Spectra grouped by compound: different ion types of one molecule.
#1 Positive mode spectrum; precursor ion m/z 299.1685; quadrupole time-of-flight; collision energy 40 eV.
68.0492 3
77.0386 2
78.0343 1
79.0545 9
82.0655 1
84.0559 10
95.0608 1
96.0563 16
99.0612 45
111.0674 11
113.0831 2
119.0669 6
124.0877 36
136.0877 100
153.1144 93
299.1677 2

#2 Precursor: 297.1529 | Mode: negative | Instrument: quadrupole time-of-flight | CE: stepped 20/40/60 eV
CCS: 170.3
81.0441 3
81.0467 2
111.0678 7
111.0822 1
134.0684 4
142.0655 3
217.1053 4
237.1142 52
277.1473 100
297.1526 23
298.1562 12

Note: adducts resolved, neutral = 298.1612 from 299.1685 as [M+H]+; 298.1602 from 297.1529 as [M-H]-.
Give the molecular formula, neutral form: C14H20F2N4O. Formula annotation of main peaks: from the [M+H]+ precursor, 119.0669 C6H9F2+; 99.0612 C6H8F+; 84.0559 C3H6N3+; 79.0545 C6H7+. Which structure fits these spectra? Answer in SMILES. Cc1nnc(CNC(=O)C2CCC(F)(F)CC2)n1C1CC1.
